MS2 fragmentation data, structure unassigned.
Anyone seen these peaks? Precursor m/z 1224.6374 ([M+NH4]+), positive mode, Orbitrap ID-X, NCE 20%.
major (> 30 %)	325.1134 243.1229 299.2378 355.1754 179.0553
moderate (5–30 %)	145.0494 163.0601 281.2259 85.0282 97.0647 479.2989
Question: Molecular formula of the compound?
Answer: C58H94O26
Question: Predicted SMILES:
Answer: OC1C(O)C(COC2OC(CO)C(O)C(O)C2O)OC(OCC2OC(OC(C)C3CCC4(O)C5CC=C6CC(OC7CC(OC)C(OC8OC(C)C(OC(=O)C(C)=CC)C(OC)C8O)C(C)O7)CCC6(C)C5CCC34C)C(O)C(O)C2O)C1O
Question: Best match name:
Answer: Hoodigoside L
